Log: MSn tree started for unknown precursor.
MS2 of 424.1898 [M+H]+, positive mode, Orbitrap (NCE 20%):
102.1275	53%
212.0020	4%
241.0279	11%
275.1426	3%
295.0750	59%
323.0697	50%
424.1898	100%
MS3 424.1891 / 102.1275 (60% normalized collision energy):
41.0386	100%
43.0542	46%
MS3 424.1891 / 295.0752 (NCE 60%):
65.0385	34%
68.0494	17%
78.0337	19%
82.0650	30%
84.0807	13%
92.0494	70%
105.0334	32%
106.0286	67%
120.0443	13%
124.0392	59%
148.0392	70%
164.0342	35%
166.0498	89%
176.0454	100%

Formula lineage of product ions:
C20H30N3O5S+, minus C14H14N2O5S gives C6H16N+
C20H30N3O5S+, minus C7H15NO gives C13H15N2O4S+
formula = C20H29N3O5S
smiles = CCCN(CCC)C(=O)C1CCN(S(=O)(=O)c2ccc3c(c2)NC(=O)CO3)CC1
name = 1-[(3-oxo-3,4-dihydro-2H-1,4-benzoxazin-6-yl)sulfonyl]-N,N-dipropylpiperidine-4-carboxamide
